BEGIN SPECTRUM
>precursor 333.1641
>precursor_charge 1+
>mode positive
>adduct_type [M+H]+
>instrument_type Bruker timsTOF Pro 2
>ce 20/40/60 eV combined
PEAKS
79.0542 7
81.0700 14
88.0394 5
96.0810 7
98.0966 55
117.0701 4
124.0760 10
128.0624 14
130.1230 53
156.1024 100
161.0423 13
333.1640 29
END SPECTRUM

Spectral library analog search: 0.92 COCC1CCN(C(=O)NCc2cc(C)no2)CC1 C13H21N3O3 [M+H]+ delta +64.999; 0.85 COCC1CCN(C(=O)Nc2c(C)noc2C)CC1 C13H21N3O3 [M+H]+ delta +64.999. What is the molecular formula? C18H24N2O2S. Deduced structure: c1cccc2c(CCNC(=O)N3CCC(COC)CC3)csc12. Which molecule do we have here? N-[2-(1-benzothiophen-3-yl)ethyl]-4-(methoxymethyl)piperidine-1-carboxamide.
